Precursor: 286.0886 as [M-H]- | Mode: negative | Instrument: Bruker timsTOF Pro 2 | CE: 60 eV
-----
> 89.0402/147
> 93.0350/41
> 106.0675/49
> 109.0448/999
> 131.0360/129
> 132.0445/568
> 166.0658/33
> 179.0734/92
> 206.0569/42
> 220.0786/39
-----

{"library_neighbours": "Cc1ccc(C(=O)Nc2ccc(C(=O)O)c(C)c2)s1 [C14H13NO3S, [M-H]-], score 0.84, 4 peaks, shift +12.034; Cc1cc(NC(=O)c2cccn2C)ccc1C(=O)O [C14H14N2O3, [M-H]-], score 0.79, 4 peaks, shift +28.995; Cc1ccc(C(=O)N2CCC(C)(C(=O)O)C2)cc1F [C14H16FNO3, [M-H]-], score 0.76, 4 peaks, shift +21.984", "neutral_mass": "287.0958", "candidate_formulas": "C16H14FNO3 (+0.4 ppm), C13H19Cl2N3 (+1.0 ppm), C11H18ClN5S (-4.4 ppm), C9H11F2N7O2 (+5.7 ppm), C14H14ClN5 (+7.3 ppm); 35 CHNOPSFCl formulas within 10 ppm", "formula": "C16H14FNO3", "smiles": "Cc1cc(C(=O)O)ccc1NC(=O)Cc1ccccc1F"}
